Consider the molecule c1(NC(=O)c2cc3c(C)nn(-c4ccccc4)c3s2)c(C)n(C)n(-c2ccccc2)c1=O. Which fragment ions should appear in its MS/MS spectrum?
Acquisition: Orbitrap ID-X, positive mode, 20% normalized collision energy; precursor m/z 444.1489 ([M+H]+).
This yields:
# 30-100%
241.0431, 426.1382
# 5-30%
230.0926, 444.1484
